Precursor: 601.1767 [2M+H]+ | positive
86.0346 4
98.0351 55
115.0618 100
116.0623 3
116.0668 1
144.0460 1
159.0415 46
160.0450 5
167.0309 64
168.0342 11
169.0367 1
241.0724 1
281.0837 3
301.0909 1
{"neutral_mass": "300.0834", "formula": "C12H11F3N4O2", "precursor_ion": "C24H23F6N8O4+", "fragments": "115.0618 C3H7N4O+, 98.0351 C3H4N3O+, 86.0346 C2H4N3O+", "smiles": "O=C(Cc1ccc(C(F)(F)F)cc1)NCc1n[nH]c(=O)[nH]1", "instrument": "Bruker timsTOF Pro 2", "collision_energy": "60 eV", "ccs": "217.8"}
